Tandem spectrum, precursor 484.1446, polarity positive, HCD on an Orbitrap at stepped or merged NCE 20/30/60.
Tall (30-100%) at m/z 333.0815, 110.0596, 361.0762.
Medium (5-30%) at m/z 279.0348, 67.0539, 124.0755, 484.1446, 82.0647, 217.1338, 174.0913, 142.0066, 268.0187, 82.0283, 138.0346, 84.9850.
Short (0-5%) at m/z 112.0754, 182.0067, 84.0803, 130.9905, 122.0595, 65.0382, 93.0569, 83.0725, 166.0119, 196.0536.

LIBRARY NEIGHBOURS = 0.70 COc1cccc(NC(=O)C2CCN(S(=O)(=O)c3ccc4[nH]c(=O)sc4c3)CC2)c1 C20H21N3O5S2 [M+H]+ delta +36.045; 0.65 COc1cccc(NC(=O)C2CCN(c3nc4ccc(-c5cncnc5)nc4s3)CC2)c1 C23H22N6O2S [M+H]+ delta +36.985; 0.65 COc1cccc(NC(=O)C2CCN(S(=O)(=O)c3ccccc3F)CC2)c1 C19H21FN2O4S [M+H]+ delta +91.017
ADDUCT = [M+H]+
FORMULA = C23H22FN5O4S
FRAGMENTS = 361.0762 C16H14FN4O3S+; 333.0815 C15H14FN4O2S+; 279.0348 C11H8FN4O2S+; 110.0596 C6H8NO+; 67.0539 C5H7+
SMILES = COc1ccc(NC(=O)C2CCN(C(=O)c3nnc(C(=O)Nc4ccc(F)cc4)s3)CC2)cc1
NAME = 1-{5-[(4-FLUOROPHENYL)CARBAMOYL]-1,3,4-THIADIAZOLE-2-CARBONYL}-N-(4-METHOXYPHENYL)PIPERIDINE-4-CARBOXAMIDE
